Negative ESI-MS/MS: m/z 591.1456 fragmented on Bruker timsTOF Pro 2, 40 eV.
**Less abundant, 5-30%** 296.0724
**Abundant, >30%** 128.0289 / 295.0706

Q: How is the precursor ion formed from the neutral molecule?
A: [2M-H]-
Q: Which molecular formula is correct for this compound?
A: C12H16N4OS2
Q: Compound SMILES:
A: CCc1nnc(NC(=O)NC(C)(C)c2cccs2)s1
